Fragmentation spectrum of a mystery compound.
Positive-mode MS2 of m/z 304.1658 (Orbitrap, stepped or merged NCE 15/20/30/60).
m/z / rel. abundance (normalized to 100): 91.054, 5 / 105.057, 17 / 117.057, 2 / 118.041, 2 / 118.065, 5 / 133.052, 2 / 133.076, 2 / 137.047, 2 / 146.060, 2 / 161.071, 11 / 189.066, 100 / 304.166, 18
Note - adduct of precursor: [M+H]+
So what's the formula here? C16H21N3O3
SMILES: CC1CCOCCN1C(=O)c1ccc(N2CCNC2=O)cc1
